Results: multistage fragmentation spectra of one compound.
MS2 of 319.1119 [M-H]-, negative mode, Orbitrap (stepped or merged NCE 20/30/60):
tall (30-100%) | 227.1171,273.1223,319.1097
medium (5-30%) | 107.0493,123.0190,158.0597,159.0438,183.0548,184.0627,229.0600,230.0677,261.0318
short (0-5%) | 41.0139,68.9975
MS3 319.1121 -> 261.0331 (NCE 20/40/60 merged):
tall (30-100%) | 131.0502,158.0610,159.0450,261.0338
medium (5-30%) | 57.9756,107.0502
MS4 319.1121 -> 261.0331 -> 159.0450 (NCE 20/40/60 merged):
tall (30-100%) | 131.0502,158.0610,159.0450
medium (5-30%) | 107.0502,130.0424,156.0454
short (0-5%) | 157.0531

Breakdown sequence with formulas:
C16H19N2O3S- -(C4H10)-> C12H9N2O3S-
1. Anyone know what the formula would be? C16H20N2O3S
2. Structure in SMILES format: CCCOc1ccc(Cc2c(O)nc(SC)[nH]c2=O)cc1C
